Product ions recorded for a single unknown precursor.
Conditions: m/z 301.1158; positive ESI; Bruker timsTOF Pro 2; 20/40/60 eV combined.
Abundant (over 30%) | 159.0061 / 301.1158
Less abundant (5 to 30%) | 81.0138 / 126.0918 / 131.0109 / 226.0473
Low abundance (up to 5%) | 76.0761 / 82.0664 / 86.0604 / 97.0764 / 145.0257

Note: [M+H]+ assumed; M = 301.1158 - 1.0073 = 300.1085 Da.
Mass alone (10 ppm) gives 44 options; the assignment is C14H15F3N2O2, error -0.1 ppm, RDBE 7.
Given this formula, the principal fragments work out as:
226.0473 C11H7F3NO+, loss of C3H9NO
159.0061 C7H2F3O+, loss of C7H14N2O
131.0109 C6H2F3+, loss of C8H14N2O2
126.0918 C7H12NO+, loss of C7H4F3NO
76.0761 C3H10NO+, loss of C11H6F3NO
Each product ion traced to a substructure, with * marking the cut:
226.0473 *C1CN(C(=O)c2c(F)ccc(F)c2F)CC1*
159.0061 *C(=O)c1c(F)ccc(F)c1F
131.0109 *c1c(F)ccc(F)c1F
126.0918 *CC1OCCN(C)C1C*
Confirmed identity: 4-methyl-6-(2,3,6-trifluorobenzoyl)-octahydropyrrolo[3,4-b][1,4]oxazine, C14H15F3N2O2, CN1CCOC2CN(C(=O)c3c(F)ccc(F)c3F)CC21
